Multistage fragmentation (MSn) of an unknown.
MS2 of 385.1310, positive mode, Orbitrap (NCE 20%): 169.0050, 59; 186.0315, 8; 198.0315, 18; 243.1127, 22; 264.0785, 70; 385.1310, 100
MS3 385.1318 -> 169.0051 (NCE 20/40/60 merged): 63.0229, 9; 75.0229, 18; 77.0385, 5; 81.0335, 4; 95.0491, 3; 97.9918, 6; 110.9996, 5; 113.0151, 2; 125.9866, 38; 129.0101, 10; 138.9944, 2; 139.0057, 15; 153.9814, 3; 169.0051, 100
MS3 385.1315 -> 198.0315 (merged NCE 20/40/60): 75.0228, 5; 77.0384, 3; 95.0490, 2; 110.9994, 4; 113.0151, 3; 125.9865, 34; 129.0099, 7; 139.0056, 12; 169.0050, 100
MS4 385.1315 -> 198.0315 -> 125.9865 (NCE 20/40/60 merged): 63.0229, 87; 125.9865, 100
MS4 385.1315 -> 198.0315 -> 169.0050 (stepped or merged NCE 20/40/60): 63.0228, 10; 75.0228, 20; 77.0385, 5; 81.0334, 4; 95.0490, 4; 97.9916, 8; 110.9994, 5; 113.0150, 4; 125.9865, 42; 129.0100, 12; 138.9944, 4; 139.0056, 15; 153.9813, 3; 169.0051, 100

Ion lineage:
C21H22ClN2O3+ -(C13H16N2O)-> C8H6ClO2+
C21H22ClN2O3+ -(C12H13NO)-> C9H9ClNO2+ -(C3H6NO)-> C6H3ClO+
C21H22ClN2O3+ -(C12H13NO)-> C9H9ClNO2+ -(CH3N)-> C8H6ClO2+
ADDUCT: [M+H]+
FORMULA: C21H21ClN2O3
SMILES: COc1cc(Cl)ccc1C(=O)N1CC2CC(NC(=O)c3ccccc3)C1C2
